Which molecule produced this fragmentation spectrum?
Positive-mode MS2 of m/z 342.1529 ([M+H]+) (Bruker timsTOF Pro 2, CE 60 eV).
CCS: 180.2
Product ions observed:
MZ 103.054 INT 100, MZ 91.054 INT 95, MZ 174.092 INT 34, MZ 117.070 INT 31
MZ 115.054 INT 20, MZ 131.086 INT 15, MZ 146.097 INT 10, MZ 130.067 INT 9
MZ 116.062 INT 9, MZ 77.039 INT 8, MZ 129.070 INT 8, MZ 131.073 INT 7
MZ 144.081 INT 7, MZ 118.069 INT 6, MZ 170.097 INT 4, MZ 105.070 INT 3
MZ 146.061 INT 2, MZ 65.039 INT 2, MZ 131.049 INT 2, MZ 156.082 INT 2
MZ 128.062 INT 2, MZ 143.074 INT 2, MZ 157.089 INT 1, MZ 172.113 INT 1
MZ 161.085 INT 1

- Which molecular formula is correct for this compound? C20H23NO2S
- Tentative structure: O=C(NCCS(=O)Cc1ccccc1)C1(c2ccccc2)CCC1
